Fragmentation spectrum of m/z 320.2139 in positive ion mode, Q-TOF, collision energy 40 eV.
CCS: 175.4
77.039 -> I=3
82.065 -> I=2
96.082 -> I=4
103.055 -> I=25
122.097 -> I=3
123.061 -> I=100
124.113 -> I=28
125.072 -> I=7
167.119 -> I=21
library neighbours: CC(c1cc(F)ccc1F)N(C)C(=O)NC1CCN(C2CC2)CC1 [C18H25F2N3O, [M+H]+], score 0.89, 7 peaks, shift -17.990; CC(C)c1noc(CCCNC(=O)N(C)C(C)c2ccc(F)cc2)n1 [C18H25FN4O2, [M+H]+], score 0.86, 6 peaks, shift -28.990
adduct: [M+H]+
formula: C18H26FN3O
smiles: C=CCN1CCC(NC(=O)N(C)C(C)c2ccccc2F)CC1
